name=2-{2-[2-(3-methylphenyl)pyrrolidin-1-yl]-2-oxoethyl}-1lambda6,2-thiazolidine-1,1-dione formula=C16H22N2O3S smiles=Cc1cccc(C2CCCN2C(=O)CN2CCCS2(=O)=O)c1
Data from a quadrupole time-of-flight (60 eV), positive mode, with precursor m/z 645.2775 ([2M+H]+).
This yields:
Strong (above 30% of base peak)	145.1017,134.0279,323.1420
Medium (5-30%)	191.0487,179.0496,117.0691,131.0815
Weak (below 5%)	130.0781
Collision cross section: 241.2
